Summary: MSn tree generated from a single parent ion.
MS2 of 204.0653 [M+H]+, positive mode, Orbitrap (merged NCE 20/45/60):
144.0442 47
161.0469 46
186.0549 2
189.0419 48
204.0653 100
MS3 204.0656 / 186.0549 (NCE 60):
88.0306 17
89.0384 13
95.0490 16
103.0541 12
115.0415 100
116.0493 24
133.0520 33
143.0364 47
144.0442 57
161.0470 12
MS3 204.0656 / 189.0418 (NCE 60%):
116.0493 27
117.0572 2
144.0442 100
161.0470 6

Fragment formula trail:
C11H10NO3+, minus H2O gives C11H8NO2+
C11H10NO3+, minus CH3 gives C10H7NO3+
{"formula": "C11H9NO3", "smiles": "COc1ccc(C(=O)O)c2cnccc12"}
